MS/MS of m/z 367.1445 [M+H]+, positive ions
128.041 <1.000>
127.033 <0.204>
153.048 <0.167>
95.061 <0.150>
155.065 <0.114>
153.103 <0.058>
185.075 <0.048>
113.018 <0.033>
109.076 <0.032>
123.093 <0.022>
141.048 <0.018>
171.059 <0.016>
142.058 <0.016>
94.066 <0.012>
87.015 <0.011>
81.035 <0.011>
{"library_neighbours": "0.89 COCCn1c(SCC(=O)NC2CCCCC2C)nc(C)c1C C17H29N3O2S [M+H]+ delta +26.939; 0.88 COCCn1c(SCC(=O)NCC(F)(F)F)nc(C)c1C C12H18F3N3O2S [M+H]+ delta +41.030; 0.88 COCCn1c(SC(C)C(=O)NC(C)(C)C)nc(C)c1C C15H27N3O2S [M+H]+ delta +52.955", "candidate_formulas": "C11H25F3N4O2S2 (+0.3 ppm), C15H20FN6O2P (+0.8 ppm), C16H22N4O4S (+2.9 ppm), C16H23ClN6S (-5.8 ppm), C13H18N8O5 (-7.6 ppm); 96 CHNOPSFCl formulas within 10 ppm", "formula": "C16H22N4O4S", "fragments": "155.065 C7H11N2S+; 153.048 C7H9N2S+; 128.041 C5H8N2S+; 127.033 C5H7N2S+; 95.061 C5H7N2+", "smiles": "c1ccc(CNC(=O)NC(=O)CSc2nc(C)c(C)n2CCOC)o1", "name": "1-[(furan-2-yl)methyl]-3-(2-{[1-(2-methoxyethyl)-4,5-dimethyl-1H-imidazol-2-yl]sulfanyl}acetyl)urea", "instrument": "Bruker timsTOF Pro 2", "collision_energy": "60 eV", "ccs": "190.2"}
